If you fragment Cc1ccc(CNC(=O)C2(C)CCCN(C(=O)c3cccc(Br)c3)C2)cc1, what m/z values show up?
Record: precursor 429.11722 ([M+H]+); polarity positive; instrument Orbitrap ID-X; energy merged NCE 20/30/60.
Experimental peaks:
peak_list <- data.frame(mz = c(429.11668, 325.05428, 308.02795, 280.03328, 182.94376, 172.95932, 105.06947, 103.05373, 79.05376),
  intensity = c(31, 10, 12, 32, 71, 3, 100, 2, 4),
  label = c("C22H26BrN2O2+", "C14H18BrN2O2+", "C14H15BrNO2+", "C13H15BrNO+", "C7H4BrO+", NA, "C8H9+", "C8H7+", "C6H7+"))
